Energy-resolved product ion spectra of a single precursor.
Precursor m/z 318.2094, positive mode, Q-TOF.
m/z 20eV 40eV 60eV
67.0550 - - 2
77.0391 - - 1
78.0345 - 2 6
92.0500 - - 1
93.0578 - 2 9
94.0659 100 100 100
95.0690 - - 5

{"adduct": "[M+H]+", "fragments": "94.0659 C6H8N+", "formula": "C17H24FN5", "smiles": "CN(Cc1ccn(C)c1)CC1CC(F)CN1Cc1cncnc1"}
